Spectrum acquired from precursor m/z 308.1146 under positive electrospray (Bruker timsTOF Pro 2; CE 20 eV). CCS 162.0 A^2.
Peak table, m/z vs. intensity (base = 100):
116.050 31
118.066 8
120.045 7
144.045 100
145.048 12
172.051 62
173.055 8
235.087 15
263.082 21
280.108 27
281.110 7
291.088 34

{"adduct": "[M+H]+", "neutral_losses": "H3N (ammonia) to 291.088", "formula": "C16H13N5O2", "smiles": "NC(=O)c1cccc(NC(=O)c2ccccc2-n2ccnn2)c1", "name": "N-(3-carbamoylphenyl)-2-(1H-1,2,3-triazol-1-yl)benzamide"}
